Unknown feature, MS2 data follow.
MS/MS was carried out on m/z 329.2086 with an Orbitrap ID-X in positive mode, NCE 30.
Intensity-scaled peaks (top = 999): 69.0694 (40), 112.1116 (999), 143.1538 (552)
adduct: [M+H]+
formula: C17H24N6O
groups: tertiary amine; urea; benzene ring; piperidine
smiles: CC1CN(C)CCC1N(C)C(=O)Nc1cnn(-c2ccccc2)n1
